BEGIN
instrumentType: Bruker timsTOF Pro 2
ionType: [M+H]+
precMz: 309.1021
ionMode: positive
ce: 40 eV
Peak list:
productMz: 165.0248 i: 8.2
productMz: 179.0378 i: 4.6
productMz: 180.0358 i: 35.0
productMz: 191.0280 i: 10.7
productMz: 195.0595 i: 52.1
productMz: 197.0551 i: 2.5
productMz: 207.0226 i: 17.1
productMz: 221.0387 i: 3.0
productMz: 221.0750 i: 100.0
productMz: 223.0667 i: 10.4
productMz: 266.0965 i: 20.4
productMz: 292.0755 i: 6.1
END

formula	C13H16N4O3S
name	2-(carbamoylamino)-N-(5-methoxy-2-methyl-1,3-benzothiazol-6-yl)propanamide
smiles	COc1cc2nc(C)sc2cc1NC(=O)C(C)NC(N)=O
